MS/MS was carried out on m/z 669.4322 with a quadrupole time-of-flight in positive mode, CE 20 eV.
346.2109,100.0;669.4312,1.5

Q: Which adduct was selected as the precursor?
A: [2M+Na]+
Q: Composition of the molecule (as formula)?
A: C17H29N3O3
Q: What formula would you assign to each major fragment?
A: 346.2109 C17H29N3NaO3+
